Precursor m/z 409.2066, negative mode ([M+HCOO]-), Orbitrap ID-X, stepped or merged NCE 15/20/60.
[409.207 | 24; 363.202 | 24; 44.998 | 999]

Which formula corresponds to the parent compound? C16H27F3N4O2. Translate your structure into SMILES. CC(=O)N1CCC(CNC(=O)N2CCCN(CC(F)(F)F)CC2)CC1.
